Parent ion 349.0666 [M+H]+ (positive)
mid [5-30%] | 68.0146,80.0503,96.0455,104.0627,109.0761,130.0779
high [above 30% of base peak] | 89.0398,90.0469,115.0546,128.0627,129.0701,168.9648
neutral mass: 348.0586
formula: C15H17BrN4O
rdbe: 9
smiles: CCn1cc(C(=O)N2CC(Cc3ccccc3Br)C2)nn1
instrument: Bruker timsTOF Pro 2
collision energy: 60 eV
ccs: 255.5
